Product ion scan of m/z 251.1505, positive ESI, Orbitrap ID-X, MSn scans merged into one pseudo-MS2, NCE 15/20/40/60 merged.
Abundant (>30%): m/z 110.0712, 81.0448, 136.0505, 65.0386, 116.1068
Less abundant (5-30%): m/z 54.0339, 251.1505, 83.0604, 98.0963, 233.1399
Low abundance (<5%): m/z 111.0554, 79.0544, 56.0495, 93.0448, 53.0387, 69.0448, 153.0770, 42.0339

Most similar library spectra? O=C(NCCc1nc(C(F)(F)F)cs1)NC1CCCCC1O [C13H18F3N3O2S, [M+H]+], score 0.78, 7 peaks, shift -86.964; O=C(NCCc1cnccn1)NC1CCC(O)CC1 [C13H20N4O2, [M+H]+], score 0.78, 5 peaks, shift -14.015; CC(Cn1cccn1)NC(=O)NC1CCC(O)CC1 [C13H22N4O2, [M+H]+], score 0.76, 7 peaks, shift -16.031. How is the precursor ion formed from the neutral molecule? [M+H]+. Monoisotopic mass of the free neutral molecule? 250.1430. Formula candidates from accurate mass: C12H18N4O2 (+1.0 ppm), C9H19FN4O3 (-3.6 ppm), C7H19ClN8 (+4.4 ppm); 4 CHNOPSFCl formulas within 5 ppm. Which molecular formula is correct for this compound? C12H18N4O2. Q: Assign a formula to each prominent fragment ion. 136.0505 C6H6N3O+, 116.1068 C6H14NO+, 110.0712 C5H8N3+, 81.0448 C4H5N2+, 65.0386 C5H5+. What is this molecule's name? 3-[2-(1-hydroxycyclobutyl)ethyl]-1-[(pyridazin-3-yl)methyl]urea. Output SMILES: O=C(NCCC1(O)CCC1)NCc1cccnn1.
